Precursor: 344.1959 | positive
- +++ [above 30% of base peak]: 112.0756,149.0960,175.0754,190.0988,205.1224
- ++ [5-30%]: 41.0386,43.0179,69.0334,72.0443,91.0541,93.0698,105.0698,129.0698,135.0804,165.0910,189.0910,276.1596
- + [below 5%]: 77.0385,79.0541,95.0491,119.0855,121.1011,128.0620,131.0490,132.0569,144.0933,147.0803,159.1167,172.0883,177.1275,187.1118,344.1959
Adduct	[M+H]+
Candidate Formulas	C15H29F3NO2P (-0.5 ppm), C19H25N3O3 (-2.8 ppm), C12H25N9OS (-4.8 ppm); 18 CHNOPSFCl formulas within 5 ppm
Formula	C19H25N3O3
Fragments	276.1596 C16H22NO3+; 205.1224 C13H17O2+; 190.0988 C12H14O2+; 175.0754 C11H11O2+; 149.0960 C10H13O+; 112.0756 C6H10NO+; 43.0179 C2H3O+; 41.0386 C3H5+
Groups	amide; phenol; benzene ring; pyrazole
Smiles	Cc1c(C)c2c(c(C)c1O)CCC(C)(C(=O)NCCn1cccn1)O2
Instrument	Orbitrap ID-X, MSn scans merged into one pseudo-MS2
Collision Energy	merged NCE 20/30/40/60
